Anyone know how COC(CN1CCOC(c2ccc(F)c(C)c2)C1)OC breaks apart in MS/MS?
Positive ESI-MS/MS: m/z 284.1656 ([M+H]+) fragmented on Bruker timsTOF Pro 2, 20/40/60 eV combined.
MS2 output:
86.0608 96 C4H8NO+
91.0550 72
109.0454 164 C7H6F+
115.0547 253 C9H7+
123.0610 206 C8H8F+
133.0452 84 C9H6F+
135.0594 203 C9H8F+
137.0766 214 C9H10F+
148.0580 77 C9H7FN+
167.0871 578 C10H12FO+
178.1031 75 C11H13FN+
220.1137 697 C13H15FNO+
252.1401 999 C14H19FNO2+
